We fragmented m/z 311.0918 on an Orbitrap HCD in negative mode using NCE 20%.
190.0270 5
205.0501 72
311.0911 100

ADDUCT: [M-H]-
CANDIDATE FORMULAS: C8H14F2N6O5 (-1.0 ppm), C18H16O5 (-2.2 ppm), C11H18F6OS (+2.6 ppm); 27 CHNOPSFCl formulas within 5 ppm
FORMULA: C18H16O5
FRAGMENTS: 205.0501 C11H9O4-; 190.0270 C10H6O4-
SMILES: c1(O)cc(OC)ccc1C1=CC(=O)OC1Cc1ccc(O)cc1
NAME: Puerol B
